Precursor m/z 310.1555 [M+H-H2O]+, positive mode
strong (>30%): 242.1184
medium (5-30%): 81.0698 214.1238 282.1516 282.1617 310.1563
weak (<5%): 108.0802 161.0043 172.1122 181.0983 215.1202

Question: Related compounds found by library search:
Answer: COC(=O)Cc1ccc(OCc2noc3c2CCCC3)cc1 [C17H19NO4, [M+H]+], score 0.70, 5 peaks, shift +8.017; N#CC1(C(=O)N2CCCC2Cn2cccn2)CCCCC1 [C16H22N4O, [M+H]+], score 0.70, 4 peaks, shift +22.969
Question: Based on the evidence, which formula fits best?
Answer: C18H21N3O3
Question: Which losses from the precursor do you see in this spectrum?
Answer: CO (carbon monoxide) to 282.1617
Question: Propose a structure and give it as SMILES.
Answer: O=C(CC1(C(=O)O)CCCC1)Nc1cccc(Cn2cccn2)c1
Question: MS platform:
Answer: Bruker timsTOF Pro 2
Question: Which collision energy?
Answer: 20 eV
Question: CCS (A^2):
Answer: 171.4
